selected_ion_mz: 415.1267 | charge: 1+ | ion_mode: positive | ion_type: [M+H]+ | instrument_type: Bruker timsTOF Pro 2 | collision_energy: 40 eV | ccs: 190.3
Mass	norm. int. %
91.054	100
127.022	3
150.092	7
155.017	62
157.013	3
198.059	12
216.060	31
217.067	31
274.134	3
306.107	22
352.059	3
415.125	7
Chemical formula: C20H22N4O2S2
Structure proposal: CN(C)S(=O)(=O)c1cccc(CSc2nc(C3CC3)n(-c3ccccc3)n2)c1
